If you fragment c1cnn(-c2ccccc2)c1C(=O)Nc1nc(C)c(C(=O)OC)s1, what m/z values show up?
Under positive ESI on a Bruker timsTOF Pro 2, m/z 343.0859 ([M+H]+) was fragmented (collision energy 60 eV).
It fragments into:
Masse 77.0394, Int. 21 (C6H5+)
Masse 89.0390, Int. 31
Masse 90.0348, Int. 5
Masse 91.0556, Int. 6
Masse 104.0499, Int. 12
Masse 115.0415, Int. 8
Masse 115.0548, Int. 12
Masse 116.0492, Int. 100
Masse 130.0286, Int. 12
Masse 142.0522, Int. 32
Masse 144.0433, Int. 9
Masse 171.0563, Int. 43 (C10H7N2O+)
CCS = 175.7
